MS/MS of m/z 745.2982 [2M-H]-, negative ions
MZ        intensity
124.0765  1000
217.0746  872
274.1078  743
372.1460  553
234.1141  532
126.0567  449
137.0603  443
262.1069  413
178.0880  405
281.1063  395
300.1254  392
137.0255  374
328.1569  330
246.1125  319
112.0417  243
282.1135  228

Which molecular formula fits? C20H23NO6. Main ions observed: 372.1460 C20H22NO6-, 300.1254 C17H18NO4-, 234.1141 C13H16NO3-, 178.0880 C10H12NO2-, 137.0603 C8H9O2-, 137.0255 C7H5O3-, 126.0567 C6H8NO2-, 124.0765 C7H10NO-. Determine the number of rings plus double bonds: 10. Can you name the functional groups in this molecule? carboxylic acid, amide, benzene ring, furan. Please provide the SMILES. CCOc1cccc2c1OCC(C(=O)N(C)Cc1cc(C(=O)O)c(C)o1)C2. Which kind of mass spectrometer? Bruker timsTOF Pro 2. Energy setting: 60 eV. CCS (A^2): 270.1.
